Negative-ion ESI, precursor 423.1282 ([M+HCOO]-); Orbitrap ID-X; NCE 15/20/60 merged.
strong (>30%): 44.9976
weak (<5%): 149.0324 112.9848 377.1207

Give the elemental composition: C18H17F3N4O2
Which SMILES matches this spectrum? Cc1oc(-c2ccccc2)nc1CCNC(=O)c1cn(C)nc1C(F)(F)F
